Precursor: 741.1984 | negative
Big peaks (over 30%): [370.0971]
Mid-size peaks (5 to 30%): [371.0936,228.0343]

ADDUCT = [2M-H]-
FORMULA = C16H21NO7S
PRECURSOR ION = C32H41N2O14S2-
FRAGMENTS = 370.0971 C16H20NO7S-; 228.0343 C9H10NO4S-
SMILES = O=C(O)C1(CNS(=O)(=O)c2ccc3c(c2)OCCCO3)CCOCC1
INSTRUMENT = Bruker timsTOF Pro 2
COLLISION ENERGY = 40 eV
CCS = 249.1
